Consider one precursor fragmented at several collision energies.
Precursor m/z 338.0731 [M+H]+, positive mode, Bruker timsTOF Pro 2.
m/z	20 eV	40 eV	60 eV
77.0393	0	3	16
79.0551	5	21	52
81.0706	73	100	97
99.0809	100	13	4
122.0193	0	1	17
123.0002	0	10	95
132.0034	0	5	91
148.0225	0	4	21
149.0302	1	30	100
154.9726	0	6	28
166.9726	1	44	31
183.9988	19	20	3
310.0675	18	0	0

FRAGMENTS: 99.0809 C6H11O+; 81.0706 C6H9+; 79.0551 C6H7+; 77.0393 C6H5+
FORMULA: C15H16ClN3O2S
SMILES: n1nsc(Cl)c1-c1cccc(NC(=O)C2CCC(CC)O2)c1
NAME: N-[3-(5-chloro-1,2,3-thiadiazol-4-yl)phenyl]-5-ethyloxolane-2-carboxamide
